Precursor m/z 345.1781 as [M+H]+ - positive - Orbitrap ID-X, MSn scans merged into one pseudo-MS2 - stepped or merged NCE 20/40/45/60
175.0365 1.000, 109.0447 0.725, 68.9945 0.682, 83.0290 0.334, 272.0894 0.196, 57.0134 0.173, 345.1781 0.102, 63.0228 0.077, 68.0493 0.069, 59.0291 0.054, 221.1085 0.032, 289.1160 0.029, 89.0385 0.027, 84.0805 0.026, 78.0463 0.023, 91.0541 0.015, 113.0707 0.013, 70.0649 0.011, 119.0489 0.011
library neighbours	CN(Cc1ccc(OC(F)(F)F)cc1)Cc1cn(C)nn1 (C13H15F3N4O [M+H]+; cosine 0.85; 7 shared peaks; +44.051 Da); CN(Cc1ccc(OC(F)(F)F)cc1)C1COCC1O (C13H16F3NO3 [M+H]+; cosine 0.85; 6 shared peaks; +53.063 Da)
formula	C17H23F3N2O2
precursor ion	C17H24F3N2O2+
groups	amide, tertiary amine, benzene ring, pyrrolidine, trifluoromethyl
smiles	CC(C)(C)NC(=O)C1CCN(Cc2ccc(OC(F)(F)F)cc2)C1
